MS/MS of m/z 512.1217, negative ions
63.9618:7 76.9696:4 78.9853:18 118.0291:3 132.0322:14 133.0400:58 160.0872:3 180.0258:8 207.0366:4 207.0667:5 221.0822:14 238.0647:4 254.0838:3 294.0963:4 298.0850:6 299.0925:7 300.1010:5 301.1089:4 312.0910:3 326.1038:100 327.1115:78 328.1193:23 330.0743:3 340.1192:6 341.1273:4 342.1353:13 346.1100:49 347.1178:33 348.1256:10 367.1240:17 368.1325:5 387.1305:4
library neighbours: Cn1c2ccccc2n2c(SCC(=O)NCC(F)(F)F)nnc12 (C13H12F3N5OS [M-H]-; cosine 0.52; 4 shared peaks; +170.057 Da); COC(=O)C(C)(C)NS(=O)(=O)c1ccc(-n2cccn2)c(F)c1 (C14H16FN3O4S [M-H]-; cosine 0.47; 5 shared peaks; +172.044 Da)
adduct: [M+HCOO]-
neutral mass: 467.1239
formula: C20H20F3N5O3S
fragments: 368.1325 C19H16F2N5O-, 78.9853 CH3O2S-, 63.9618 O2S-
groups: phenol; aniline nitrogen; sulfonamide; benzene ring; pyrimidine; trifluoromethyl
smiles: CN(c1cccc(CNc2nc(Nc3ccc(O)cc3)ncc2C(F)(F)F)c1)S(C)(=O)=O
instrument: Orbitrap ID-X
collision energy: 60% (normalized)
